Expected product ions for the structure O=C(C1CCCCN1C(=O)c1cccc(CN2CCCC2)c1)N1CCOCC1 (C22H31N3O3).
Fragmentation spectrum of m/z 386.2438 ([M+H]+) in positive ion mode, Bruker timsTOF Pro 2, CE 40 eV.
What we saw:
91.0547  4 <C7H7+> / 119.0496  100 <C8H7O+> / 188.1076  41 <C12H14NO+> / 200.1078  5 <C13H14NO+> / 202.1229  3 <C13H16NO+> / 271.1808  29 <C17H23N2O+>
CCS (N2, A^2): 189.8
